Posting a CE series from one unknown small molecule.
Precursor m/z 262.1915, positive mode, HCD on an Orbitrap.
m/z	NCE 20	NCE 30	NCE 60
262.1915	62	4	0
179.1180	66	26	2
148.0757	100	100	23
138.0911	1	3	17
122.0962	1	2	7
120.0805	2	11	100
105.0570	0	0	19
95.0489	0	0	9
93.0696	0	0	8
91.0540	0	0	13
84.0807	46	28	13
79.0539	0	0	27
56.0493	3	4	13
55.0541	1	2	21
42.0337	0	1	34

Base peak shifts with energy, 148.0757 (C9H10NO+) first, then 120.0805 (C8H10N+) at the top of the ramp.
- Which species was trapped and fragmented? [M+H]+
- Composition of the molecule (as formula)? C15H23N3O
- What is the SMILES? c1ccc(C(=O)N(C)C2CCNCC2)cc1N(C)C
